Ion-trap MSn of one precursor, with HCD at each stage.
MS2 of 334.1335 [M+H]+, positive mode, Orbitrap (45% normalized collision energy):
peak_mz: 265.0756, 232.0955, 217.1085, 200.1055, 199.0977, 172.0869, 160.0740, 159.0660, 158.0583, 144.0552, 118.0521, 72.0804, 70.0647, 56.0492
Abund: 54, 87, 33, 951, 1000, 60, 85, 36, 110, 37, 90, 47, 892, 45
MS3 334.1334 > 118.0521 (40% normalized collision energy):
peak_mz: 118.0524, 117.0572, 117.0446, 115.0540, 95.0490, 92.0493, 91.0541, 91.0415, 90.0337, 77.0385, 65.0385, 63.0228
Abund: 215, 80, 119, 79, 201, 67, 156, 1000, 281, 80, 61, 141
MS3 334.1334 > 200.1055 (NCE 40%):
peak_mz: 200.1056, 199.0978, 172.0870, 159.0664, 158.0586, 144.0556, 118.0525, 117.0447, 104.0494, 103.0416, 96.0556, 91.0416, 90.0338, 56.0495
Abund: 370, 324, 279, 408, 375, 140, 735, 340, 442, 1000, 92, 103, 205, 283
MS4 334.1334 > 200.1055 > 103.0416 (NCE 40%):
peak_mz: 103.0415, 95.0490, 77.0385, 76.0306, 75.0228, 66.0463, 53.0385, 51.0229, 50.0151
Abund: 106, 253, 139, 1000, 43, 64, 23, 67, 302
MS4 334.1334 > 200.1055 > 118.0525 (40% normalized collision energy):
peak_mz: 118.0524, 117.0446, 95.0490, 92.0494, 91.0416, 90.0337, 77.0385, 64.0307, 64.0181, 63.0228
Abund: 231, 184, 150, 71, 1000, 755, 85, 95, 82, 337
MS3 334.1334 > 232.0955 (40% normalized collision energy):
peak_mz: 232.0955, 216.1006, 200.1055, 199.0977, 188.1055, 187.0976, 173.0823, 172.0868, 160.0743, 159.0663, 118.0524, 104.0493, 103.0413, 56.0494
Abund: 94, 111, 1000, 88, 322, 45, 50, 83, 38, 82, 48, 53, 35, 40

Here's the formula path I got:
C15H20N5O2S+ -(C4H8NO2S)-> C11H12N4+
1. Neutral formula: C15H19N5O2S
2. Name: N-(prop-2-en-1-yl)-5-[3-(pyrrolidine-1-sulfonyl)phenyl]-4H-1,2,4-triazol-3-amine
3. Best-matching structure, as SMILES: C=CCNc1n[nH]c(-c2cccc(S(=O)(=O)N3CCCC3)c2)n1
